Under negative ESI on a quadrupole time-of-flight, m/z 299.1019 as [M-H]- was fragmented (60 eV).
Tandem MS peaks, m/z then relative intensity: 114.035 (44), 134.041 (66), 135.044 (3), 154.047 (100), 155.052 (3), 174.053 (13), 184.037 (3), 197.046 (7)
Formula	C14H15F3N2O2
Smiles	Cc1c(NC(=O)C2CCCC(=O)N2)cccc1C(F)(F)F
